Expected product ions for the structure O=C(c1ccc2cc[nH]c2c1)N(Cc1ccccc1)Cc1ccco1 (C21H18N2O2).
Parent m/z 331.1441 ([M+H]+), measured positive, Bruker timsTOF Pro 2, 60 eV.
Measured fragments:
81.035 | 669 (C5H5O+) / 89.040 | 106 (C7H5+) / 91.055 | 124 (C7H7+) / 116.051 | 999 (C8H6N+) / 144.046 | 431 (C9H6NO+)
